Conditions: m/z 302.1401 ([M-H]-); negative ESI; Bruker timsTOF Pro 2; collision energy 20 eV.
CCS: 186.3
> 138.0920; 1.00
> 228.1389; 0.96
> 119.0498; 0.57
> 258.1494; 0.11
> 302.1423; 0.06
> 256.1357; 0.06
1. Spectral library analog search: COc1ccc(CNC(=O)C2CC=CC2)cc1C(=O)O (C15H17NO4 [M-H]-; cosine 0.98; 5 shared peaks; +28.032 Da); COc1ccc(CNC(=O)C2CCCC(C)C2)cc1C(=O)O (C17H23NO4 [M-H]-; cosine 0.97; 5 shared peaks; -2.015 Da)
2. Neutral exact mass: 303.1471
3. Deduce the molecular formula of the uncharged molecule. C17H21NO4
4. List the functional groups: carboxylic acid; amide; methoxy; benzene ring
5. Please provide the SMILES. COc1ccc(CNC(=O)C2C3CCCCC32)cc1C(=O)O
6. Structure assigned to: 5-[({bicyclo[4.1.0]heptan-7-yl}formamido)methyl]-2-methoxybenzoic acid
